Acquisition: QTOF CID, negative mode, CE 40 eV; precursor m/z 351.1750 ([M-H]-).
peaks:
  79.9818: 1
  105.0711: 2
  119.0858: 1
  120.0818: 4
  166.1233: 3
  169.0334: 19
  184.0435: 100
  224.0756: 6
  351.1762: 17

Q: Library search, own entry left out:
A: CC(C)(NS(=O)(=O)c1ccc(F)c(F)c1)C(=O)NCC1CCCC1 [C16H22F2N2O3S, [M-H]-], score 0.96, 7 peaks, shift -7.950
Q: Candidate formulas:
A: C18H28N2O3S (+0.6 ppm), C15H29FN2O4S (-2.6 ppm), C16H25FN6S (-6.4 ppm), C15H32N2O3S2 (-9.0 ppm); 45 CHNOPSFCl formulas within 10 ppm
Q: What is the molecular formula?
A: C18H28N2O3S
Q: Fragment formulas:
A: 224.0756 C11H14NO2S-, 184.0435 C8H10NO2S-, 169.0334 C8H9O2S-, 166.1233 C10H16NO-, 120.0818 C8H10N-
Q: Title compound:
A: N-(cyclopentylmethyl)-2-(2,5-dimethylbenzenesulfonamido)-2-methylpropanamide
Q: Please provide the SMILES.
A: Cc1ccc(C)c(S(=O)(=O)NC(C)(C)C(=O)NCC2CCCC2)c1
